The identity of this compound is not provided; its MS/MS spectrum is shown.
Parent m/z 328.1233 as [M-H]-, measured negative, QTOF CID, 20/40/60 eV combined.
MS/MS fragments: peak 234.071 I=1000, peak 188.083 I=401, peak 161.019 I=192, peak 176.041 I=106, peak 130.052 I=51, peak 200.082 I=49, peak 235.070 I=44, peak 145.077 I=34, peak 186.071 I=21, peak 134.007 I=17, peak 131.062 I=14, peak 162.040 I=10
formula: C16H19N5OS
smiles: CSCc1nc2ccccc2n1CC(=O)NCc1nc[nH]c1C
